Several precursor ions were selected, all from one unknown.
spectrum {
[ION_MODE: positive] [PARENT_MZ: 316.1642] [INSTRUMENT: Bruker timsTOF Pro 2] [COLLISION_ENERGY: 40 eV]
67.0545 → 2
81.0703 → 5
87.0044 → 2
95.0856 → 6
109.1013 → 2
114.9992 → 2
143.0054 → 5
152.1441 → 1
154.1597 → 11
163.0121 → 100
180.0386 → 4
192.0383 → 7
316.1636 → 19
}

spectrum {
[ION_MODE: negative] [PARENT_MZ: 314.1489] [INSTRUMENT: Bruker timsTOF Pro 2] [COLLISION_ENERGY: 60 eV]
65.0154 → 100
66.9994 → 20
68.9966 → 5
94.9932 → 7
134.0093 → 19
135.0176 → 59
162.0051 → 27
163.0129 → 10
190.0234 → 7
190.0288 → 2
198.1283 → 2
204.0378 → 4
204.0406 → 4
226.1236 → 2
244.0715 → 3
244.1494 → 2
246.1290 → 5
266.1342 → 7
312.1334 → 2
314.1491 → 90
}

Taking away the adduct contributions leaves 315.1569 from 316.1642 as [M+H]+, 315.1562 from 314.1489 as [M-H]-.
Formula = C15H20F3N3O
Fragments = from the [M-H]- precursor, 190.0234 C6H3F3N3O-, 163.0129 C5H2F3N2O-, 162.0051 C5HF3N2O-, 135.0176 C4H2F3N2-, 134.0093 C4HF3N2-
Name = 3-[3-(trifluoromethyl)-1H-pyrazole-5-carbonyl]-3-azaspiro[5.5]undecane
Smiles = O=C(c1cc(C(F)(F)F)n[nH]1)N1CCC2(CCCCC2)CC1
